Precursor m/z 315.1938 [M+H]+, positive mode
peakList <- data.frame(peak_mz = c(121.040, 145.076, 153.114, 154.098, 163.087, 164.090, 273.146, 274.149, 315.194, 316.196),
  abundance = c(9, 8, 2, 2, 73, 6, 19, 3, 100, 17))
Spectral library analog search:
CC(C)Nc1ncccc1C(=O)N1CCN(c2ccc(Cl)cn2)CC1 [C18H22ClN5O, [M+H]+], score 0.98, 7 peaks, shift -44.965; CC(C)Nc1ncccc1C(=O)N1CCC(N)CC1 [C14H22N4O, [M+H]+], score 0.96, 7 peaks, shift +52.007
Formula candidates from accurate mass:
C15H26F4O2 (-1.2 ppm), C16H22N6O (+3.2 ppm), C18H28F2S (-4.6 ppm), C21H24F2 (+6.1 ppm), C15H29F3OS (-8.3 ppm); 22 CHNOPSFCl formulas within 10 ppm
Formula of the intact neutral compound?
C16H22N6O
Main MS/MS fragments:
273.146 C13H17N6O+; 163.087 C9H11N2O+; 145.076 C9H9N2+; 121.040 C6H5N2O+
Connectivity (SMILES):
c1(C(=O)N2CC(n3nc(C)nc3C)C2)cccnc1NC(C)C
Instrument:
Bruker timsTOF Pro 2
Energy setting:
20 eV
Collision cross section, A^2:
180.7
